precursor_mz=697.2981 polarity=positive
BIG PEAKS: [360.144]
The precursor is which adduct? [2M+Na]+. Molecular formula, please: C18H19N5O2. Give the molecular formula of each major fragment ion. 360.144 C18H19N5NaO2+. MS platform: Bruker timsTOF Pro 2. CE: 20 eV. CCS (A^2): 261.0.
